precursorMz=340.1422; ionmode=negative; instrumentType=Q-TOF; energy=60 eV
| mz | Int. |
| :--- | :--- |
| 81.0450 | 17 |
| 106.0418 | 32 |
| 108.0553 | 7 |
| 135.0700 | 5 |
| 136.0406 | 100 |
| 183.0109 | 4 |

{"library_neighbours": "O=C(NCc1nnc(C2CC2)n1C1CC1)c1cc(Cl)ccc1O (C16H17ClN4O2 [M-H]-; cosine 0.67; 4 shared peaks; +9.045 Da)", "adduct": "[M-H]-", "candidate_formulas": "C17H19N5O3 (+2.0 ppm), C9H20F5N5O3 (+2.5 ppm), C15H24N3O4P (-2.8 ppm), C17H22ClF2N3 (+7.2 ppm); 44 CHNOPSFCl formulas within 10 ppm", "formula": "C17H19N5O3", "fragments": "136.0406 C7H6NO2-; 108.0553 C5H6N3-; 106.0418 C5H4N3-", "rdbe": "11", "smiles": "O=[N+]([O-])c1ccc(C(=O)NCc2nnc(C3CC3)n2C2CC2)c(C)c1", "name": "N-[(4,5-dicyclopropyl-4H-1,2,4-triazol-3-yl)methyl]-2-methyl-4-nitrobenzamide"}
